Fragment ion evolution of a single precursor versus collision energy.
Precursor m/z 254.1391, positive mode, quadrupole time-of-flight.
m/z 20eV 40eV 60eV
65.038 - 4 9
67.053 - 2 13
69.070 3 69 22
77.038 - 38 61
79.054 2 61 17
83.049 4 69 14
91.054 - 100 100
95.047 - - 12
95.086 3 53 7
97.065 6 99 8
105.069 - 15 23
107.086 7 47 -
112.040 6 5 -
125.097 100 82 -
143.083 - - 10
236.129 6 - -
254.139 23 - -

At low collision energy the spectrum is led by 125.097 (C8H13O+); at high energy, 91.054 (C7H7+) takes over.
adduct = [M+H]+
fragments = 125.097 C8H13O+; 107.086 C8H11+; 105.069 C8H9+; 97.065 C6H9O+; 95.086 C7H11+; 95.047 C6H7O+; 91.054 C7H7+; 83.049 C5H7O+
formula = C13H19NO4
smiles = CC1(C)C(NC(=O)C2CC2C(=O)O)C2CCOC21
